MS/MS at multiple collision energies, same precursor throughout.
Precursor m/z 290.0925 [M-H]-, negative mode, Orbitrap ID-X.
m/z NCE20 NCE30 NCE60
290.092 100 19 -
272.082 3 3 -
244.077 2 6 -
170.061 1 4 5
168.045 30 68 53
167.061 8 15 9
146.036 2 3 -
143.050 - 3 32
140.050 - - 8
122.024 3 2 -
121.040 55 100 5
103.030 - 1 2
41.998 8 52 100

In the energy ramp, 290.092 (C17H12N3O2-) starts as the base peak and 41.998 (CNO-) ends as it.
- Major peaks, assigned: 168.045 C11H6NO-; 167.061 C11H7N2-; 143.050 C10H7O-; 121.040 C6H5N2O-; 41.998 CNO-
- Proposed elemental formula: C17H13N3O2
- What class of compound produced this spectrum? Benzenoids > Naphthalenes > Naphthols and derivatives
- Structure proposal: O=C(NN=Cc1c(O)ccc2ccccc12)c1ccncc1
